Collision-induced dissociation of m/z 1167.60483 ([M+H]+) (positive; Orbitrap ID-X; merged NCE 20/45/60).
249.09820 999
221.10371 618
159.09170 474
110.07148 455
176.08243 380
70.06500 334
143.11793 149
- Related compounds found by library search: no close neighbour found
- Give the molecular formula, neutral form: C56H78N16O12
- Which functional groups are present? amide; lactam; phenol; alcohol; guanidine; benzene ring; indole
- Write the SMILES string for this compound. CCNC(=O)C1CCCN1C(=O)C(CCCN=C(N)N)NC(=O)C(CC(C)C)NC(=O)C(C)NC(=O)C(Cc1ccc(O)cc1)NC(=O)C(CO)NC(=O)C(Cc1c[nH]c2ccccc12)NC(=O)C(Cc1cnc[nH]1)NC(=O)C1CCC(=O)N1
- Which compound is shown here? Alarelin
